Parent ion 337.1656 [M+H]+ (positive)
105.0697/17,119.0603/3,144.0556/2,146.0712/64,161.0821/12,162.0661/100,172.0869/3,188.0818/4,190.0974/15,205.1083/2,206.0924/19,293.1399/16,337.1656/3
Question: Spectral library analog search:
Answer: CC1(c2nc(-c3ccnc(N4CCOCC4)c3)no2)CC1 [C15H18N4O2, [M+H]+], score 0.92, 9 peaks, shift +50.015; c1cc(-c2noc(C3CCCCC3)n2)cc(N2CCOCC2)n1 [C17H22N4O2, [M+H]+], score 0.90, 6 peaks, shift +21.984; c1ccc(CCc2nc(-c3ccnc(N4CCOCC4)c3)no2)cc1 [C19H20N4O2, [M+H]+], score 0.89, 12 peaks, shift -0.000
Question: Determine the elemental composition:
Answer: C19H20N4O2
Question: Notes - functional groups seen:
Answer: benzene ring; pyridine; morpholine
Question: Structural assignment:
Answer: Cc1ccc(Cc2nc(-c3ccnc(N4CCOCC4)c3)no2)cc1
Question: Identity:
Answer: 4-(4-{5-[(4-METHYLPHENYL)METHYL]-1,2,4-OXADIAZOL-3-YL}PYRIDIN-2-YL)MORPHOLINE
Question: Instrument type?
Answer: Orbitrap ID-X
Question: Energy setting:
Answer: NCE 60
